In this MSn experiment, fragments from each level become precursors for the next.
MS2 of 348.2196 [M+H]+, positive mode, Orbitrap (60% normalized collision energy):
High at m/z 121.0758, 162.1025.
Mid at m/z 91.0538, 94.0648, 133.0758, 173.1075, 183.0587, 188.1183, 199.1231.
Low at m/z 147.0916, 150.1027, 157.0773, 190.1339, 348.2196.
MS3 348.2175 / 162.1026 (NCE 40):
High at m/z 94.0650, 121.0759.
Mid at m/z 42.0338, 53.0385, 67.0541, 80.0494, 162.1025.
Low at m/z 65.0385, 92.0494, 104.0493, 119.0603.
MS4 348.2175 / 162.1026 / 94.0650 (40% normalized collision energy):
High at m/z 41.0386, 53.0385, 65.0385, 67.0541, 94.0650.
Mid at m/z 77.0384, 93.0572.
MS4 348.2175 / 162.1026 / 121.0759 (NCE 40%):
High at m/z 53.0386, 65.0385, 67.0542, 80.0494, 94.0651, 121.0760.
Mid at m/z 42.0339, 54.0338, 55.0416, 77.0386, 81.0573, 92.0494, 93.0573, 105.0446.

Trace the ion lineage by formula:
C21H26N5+, minus C12H14N2 gives C9H12N3+, minus C2H3N gives C7H9N2+
{"formula": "C21H25N5", "smiles": "Cc1nc2c(c(N3CC(n4c(C(C)C)nc5ccccc54)C3)n1)CCC2"}
